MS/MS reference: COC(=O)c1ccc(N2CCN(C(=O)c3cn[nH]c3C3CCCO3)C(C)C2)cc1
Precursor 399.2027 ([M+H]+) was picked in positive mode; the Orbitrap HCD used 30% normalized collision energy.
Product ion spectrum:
{"productMz": [119.0604, 135.0553, 137.0710, 147.0553, 165.0660, 203.1180, 235.1443],
 "rel_int": [37, 4, 15, 67, 100, 5, 48]}
